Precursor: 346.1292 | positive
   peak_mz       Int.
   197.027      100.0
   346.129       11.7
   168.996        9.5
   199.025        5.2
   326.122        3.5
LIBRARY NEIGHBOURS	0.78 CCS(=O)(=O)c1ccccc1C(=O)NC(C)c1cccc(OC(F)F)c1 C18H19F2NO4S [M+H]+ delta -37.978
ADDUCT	[M+H]+
FORMULA	C16H21F2NO3S
FRAGMENTS	326.122 C16H21FNO3S+; 197.027 C9H9O3S+; 168.996 C7H5O3S+
SMILES	CCS(=O)(=O)c1ccccc1C(=O)N(C)C1CCC(F)(F)CC1
INSTRUMENT	Bruker timsTOF Pro 2
COLLISION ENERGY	20 eV
CCS	173.2
